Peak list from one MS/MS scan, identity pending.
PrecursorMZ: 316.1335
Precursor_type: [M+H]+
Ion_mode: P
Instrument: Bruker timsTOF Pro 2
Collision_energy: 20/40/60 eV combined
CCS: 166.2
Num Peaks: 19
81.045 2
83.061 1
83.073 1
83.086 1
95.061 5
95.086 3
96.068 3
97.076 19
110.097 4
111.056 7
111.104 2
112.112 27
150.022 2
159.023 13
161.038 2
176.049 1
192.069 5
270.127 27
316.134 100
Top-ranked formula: C13H21N3O4S
Connectivity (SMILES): Cc1cnn(C)c1S(=O)(=O)N1CCCCCCC1C(=O)O
